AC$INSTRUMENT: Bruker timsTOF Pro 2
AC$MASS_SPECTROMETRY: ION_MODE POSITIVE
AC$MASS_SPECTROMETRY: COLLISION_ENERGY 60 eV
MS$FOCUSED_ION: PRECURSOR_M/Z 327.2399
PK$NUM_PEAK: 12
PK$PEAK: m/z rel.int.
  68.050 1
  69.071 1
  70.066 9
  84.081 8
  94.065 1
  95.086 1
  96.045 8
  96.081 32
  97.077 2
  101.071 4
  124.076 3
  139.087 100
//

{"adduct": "[M+H]+", "formula": "C16H30N4O3", "smiles": "CNC(=O)CN1CCC(NC(=O)NC2CCOC(C)(C)C2)CC1"}
